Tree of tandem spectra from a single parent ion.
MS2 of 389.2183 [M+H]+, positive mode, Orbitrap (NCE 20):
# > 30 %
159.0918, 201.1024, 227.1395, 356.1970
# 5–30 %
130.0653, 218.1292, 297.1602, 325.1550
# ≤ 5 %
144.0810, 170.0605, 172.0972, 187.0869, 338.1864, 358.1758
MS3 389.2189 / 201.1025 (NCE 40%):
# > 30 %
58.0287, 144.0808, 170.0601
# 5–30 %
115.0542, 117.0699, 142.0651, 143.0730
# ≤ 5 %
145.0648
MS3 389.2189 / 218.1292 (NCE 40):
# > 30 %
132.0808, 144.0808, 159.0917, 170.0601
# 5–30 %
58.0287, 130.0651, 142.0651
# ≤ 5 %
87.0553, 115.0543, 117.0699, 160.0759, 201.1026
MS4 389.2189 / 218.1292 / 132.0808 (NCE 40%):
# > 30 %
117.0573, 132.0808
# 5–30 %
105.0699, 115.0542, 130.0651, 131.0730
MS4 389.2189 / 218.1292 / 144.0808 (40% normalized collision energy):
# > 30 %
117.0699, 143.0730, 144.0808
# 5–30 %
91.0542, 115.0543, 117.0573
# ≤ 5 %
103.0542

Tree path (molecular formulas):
C20H29N4O4+, minus C8H16N2O3 gives C12H13N2O+
C20H29N4O4+, minus C8H13NO3 gives C12H16N3O+, minus C3H6N2O gives C9H10N+
C20H29N4O4+, minus C8H13NO3 gives C12H16N3O+, minus C2H6N2O gives C10H10N+
{"formula": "C20H28N4O4", "smiles": "CNC(=O)C(Cc1c[nH]c2ccccc12)NC(=O)C(CC(=O)NO)CC(C)C", "name": "Ilomastat"}
